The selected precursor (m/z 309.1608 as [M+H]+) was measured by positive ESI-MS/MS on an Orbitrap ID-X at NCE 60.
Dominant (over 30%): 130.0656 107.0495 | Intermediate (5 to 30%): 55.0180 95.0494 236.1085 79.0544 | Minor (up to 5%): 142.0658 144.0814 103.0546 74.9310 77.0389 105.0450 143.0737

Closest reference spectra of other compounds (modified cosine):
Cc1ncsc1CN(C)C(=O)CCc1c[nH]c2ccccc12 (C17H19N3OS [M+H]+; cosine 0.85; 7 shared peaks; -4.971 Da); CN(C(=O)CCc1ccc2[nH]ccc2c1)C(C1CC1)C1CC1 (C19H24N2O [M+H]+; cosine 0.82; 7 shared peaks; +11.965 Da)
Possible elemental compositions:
C13H26Cl2N4 (+0.2 ppm), C14H23F3N2S (+0.4 ppm), C11H22ClFN6O (+2.5 ppm), C18H25ClO2 (-2.5 ppm), C19H20N2O2 (+3.4 ppm); 14 CHNOPSFCl formulas within 5 ppm
Proposed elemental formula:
C19H20N2O2
Assign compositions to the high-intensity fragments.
142.0658 C10H8N+, 130.0656 C9H8N+, 107.0495 C7H7O+, 95.0494 C6H7O+, 79.0544 C6H7+, 55.0180 C3H3O+
Which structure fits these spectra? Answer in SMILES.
CN(Cc1cccc(O)c1)C(=O)CCc1c[nH]c2ccccc12
